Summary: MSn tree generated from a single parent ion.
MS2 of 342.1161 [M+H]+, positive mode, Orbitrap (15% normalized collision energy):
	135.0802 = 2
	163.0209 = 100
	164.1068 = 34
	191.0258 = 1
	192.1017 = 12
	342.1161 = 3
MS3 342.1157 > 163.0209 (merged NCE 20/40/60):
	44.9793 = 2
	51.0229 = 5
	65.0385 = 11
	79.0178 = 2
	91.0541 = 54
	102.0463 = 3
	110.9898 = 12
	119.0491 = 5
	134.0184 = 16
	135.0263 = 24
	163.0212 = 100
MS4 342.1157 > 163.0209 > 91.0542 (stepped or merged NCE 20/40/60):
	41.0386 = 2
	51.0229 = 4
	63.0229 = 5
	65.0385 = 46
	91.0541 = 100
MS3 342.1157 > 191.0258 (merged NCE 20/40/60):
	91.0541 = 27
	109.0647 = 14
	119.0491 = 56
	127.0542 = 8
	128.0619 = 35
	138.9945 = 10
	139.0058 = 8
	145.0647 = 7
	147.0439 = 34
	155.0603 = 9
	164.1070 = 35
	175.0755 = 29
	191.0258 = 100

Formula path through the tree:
C19H20NO3S+ -(C10H13NO2)-> C9H7OS+ -(C2OS)-> C7H7+
Formula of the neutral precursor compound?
C19H19NO3S
Give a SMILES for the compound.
CCOc1ccc(CC(=O)NCc2cc(-c3ccco3)cs2)cc1
